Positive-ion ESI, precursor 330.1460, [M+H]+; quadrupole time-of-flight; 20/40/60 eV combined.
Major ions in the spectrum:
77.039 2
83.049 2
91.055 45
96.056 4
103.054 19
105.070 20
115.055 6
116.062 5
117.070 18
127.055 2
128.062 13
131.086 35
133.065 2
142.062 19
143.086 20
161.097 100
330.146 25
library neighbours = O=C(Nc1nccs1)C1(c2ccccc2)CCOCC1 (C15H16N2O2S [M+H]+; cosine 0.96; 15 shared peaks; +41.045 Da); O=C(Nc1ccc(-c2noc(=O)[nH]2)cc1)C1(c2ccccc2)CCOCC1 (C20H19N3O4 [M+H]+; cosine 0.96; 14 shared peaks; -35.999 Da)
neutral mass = 329.1376
formula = C17H19N3O4
precursor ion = C17H20N3O4+
smiles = C1CC(C(=O)Nc2ccn(CC(=O)O)n2)(c2ccccc2)CCO1
